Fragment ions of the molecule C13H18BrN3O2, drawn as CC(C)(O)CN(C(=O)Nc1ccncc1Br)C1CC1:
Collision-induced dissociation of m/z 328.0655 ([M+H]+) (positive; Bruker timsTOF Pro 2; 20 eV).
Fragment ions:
Big peaks | 112.113 [C7H14N+] / 130.123 [C7H16NO+] / 172.971 [C5H6BrN2+] / 198.951 [C6H4BrN2O+] / 328.066 [C13H19BrN3O2+]
